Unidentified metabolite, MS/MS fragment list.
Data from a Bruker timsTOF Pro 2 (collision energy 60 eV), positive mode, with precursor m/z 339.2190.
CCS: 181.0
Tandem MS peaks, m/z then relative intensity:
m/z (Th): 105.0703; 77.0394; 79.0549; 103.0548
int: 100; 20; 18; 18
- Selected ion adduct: [M+H]+
- Which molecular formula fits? C20H26N4O
- Annotated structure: CCc1ncncc1C(=O)N1CCCN(Cc2ccc(C)cc2)CC1
- Can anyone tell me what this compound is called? 1-(4-ethylpyrimidine-5-carbonyl)-4-[(4-methylphenyl)methyl]-1,4-diazepane
